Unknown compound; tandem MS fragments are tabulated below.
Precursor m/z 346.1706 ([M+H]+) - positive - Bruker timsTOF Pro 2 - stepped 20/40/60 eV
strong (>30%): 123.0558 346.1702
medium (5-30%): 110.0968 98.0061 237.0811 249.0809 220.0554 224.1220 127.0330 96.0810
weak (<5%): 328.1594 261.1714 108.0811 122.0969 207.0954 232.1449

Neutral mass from [M+H]+: 346.1706 - 1.0073 = 345.1633 Da.
Searched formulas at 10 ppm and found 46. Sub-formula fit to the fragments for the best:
C14H24FN5O2S -0.4 ppm, 94%
C15H28N3O2PS -1.9 ppm, 85%
C17H23N5OS +2.9 ppm, 100%
C16H25ClFN3O2 +4.0 ppm, 86%
C14H21F2N5O3 +6.0 ppm, 86%
Going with C17H23N5OS here - most fragments fit it, +2.9 ppm off, RDBE 9.
Explaining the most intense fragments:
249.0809 C11H13N4OS+, loss of C6H11N
237.0811 C10H13N4OS+, loss of C7H11N
224.1220 C11H18N3S+, loss of C6H6N2O
220.0554 C10H10N3OS+, loss of C7H14N2
127.0330 C5H7N2S+, loss of C12H17N3O
123.0558 C6H7N2O+, loss of C11H17N3S
110.0968 C7H12N+, loss of C10H12N4OS
98.0061 C4H4NS+, loss of C13H20N4O
96.0810 C6H10N+, loss of C11H14N4OS
Fragment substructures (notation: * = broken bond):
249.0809 *C(*)N(Cc1nccs1)C(=O)c1cc(CC)[nH]n1
237.0811 *N(Cc1nccs1)C(=O)c1cc(CC)[nH]n1
224.1220 *N(Cc1nccs1)C1CC12CCNCC2
123.0558 *C(=O)c1cc(CC)[nH]n1
Our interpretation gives N-{6-azaspiro[2.5]octan-1-yl}-5-ethyl-N-[(1,3-thiazol-2-yl)methyl]-1H-pyrazole-3-carboxamide (C17H23N5OS): CCc1cc(C(=O)N(Cc2nccs2)C2CC23CCNCC3)n[nH]1
